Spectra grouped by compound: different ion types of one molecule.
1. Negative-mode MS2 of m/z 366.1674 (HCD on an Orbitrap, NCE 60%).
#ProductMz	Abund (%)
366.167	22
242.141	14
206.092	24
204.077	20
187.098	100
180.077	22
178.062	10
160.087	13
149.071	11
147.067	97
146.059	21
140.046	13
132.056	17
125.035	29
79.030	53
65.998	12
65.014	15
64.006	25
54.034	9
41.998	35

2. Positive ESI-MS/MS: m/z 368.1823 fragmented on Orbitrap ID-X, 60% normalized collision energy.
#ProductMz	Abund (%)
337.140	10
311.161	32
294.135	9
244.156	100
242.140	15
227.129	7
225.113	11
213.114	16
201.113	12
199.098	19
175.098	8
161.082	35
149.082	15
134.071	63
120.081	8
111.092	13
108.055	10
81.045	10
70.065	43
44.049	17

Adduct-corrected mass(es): 367.1747 from 366.1674 as [M-H]-, 367.1750 from 368.1823 as [M+H]+.
formula: C18H21N7O2
fragments: from the [M-H]- precursor, 187.098 C10H11N4-, 147.067 C7H7N4-, 125.035 C5H5N2O2-, 79.030 C4H3N2-, 41.998 CNO-
smiles: Cc1cc2c(N3CC4CN(c5cc(=O)n(C)c(=O)[nH]5)CC4C3)nccn2n1
